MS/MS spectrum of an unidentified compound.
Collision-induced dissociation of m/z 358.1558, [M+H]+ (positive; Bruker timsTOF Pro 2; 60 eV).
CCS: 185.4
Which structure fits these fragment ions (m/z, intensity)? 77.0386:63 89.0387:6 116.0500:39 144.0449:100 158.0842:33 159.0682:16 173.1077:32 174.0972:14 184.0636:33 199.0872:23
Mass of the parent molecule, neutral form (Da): 357.1477. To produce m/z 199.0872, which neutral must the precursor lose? C10H9NO. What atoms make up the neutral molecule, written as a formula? C22H19N3O2. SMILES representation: CCc1cc(NC(=O)c2c(-c3ccccc3)noc2C)c2ccccc2n1.
